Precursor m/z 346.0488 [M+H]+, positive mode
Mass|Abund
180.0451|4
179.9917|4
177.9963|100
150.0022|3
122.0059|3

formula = C15H11N3O5S
smiles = COc1ccc([N+](=O)[O-])cc1NC(=O)c1ncoc1-c1cccs1
instrument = Bruker timsTOF Pro 2
collision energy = 20 eV
ccs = 175.9
